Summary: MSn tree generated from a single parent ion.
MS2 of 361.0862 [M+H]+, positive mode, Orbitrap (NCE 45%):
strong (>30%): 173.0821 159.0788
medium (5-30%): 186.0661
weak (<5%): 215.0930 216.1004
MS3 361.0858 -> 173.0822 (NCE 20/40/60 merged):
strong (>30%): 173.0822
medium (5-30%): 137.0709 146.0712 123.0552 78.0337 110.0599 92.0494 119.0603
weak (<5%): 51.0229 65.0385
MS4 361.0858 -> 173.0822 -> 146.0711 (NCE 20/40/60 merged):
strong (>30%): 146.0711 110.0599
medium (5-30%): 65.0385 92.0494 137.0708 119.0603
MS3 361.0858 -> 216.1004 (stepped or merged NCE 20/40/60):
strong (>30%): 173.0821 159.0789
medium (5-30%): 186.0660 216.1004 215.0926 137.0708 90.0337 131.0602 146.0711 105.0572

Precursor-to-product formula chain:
C17H15ClFN4O2+ -(C8H6ClFO2)-> C9H9N4+ -(CHN)-> C8H8N3+
C17H15ClFN4O2+ -(C6H3ClFO)-> C11H12N4O+
Question: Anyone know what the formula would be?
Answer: C17H14ClFN4O2
Question: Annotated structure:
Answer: O=C(COc1ccc(F)cc1Cl)NCc1ccc(-n2ccnc2)nc1
